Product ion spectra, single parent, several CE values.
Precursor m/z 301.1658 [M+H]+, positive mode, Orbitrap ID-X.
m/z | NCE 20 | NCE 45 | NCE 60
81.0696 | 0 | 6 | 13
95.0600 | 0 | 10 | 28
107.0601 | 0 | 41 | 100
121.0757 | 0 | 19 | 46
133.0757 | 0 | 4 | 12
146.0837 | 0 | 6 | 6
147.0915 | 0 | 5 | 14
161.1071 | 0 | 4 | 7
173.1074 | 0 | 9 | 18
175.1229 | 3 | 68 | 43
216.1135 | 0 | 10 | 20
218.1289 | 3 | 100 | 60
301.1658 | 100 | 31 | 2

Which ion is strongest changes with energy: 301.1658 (C16H21N4O2+) at the low end, 107.0601 (C6H7N2+) at the high end.
Formula	C16H20N4O2
Smiles	Cc1cc(C(=O)NCC2CCN(c3ccccn3)CC2)no1
